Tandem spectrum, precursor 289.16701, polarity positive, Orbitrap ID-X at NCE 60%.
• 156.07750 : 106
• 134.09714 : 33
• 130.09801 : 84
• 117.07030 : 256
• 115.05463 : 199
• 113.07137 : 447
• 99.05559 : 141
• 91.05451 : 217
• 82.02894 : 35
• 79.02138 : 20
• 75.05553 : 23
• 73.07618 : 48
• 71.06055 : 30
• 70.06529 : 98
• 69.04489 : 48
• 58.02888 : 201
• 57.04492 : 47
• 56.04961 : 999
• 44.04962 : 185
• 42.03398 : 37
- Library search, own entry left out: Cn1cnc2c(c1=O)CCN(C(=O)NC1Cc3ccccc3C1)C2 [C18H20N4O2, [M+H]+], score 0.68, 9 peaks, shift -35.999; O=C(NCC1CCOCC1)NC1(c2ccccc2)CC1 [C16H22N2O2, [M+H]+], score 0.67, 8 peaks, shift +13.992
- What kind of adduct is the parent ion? [M+H]+
- Possible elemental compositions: C8H20N10S (+1.5 ppm), C7H22ClFN8O (+2.8 ppm), C15H20N4O2 (+3.8 ppm); 8 CHNOPSFCl formulas within 5 ppm
- Elemental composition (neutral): C15H20N4O2
- Indicative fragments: 91.05451 = benzyl/tropylium
- Substructure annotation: urea, benzene ring
- Structure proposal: c1ccc(C2CC2NC(=O)N2CC(NC(=O)NC)C2)cc1
